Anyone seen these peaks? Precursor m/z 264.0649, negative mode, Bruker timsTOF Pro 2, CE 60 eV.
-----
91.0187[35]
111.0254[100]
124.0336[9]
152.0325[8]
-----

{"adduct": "[M-H]-", "candidate_formulas": "C9H8FN7O2 (-0.7 ppm), C11H11F4NO2 (-1.6 ppm), C12H7N7O (+3.7 ppm), C6H14F3N3O3S (+5.2 ppm), C7H7F4N7 (+8.6 ppm); 28 CHNOPSFCl formulas within 10 ppm", "formula": "C11H11F4NO2", "rdbe": "5", "smiles": "CC(Oc1ccc(F)cc1)C(=O)NCC(F)(F)F"}
